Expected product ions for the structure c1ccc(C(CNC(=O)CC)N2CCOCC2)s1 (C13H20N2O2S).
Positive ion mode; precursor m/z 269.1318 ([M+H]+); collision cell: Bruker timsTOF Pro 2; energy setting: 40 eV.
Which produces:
strong (>30%): 126.038 [C6H8NS+]
medium (5-30%): 93.057 [C6H7N+] 97.010 [C5H5S+] 99.026 [C5H7S+]
CCS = 156.5
